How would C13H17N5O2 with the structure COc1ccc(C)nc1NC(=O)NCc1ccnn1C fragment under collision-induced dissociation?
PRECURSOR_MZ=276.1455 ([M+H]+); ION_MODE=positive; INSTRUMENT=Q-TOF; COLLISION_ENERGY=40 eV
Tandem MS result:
+++ (above 30% of base peak): 95.0606 [C5H7N2+] | ++ (5-30%): 92.0496 [C6H6N+], 124.0635, 139.0871 [C7H11N2O+], 165.0666 [C8H9N2O2+] | + (below 5%): 138.0665 [C6H8N3O+], 150.0428
